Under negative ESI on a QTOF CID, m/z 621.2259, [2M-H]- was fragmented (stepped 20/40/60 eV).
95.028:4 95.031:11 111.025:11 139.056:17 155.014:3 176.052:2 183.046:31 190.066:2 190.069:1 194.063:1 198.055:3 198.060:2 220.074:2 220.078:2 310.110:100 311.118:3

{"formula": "C15H18FNO5", "fragments": "310.110 C15H17FNO5-, 198.055 C12H8NO2-, 111.025 C6H4FO-", "smiles": "C(=O)(c1cccc(F)c1OCC)N1CCOC(CC(=O)O)C1"}
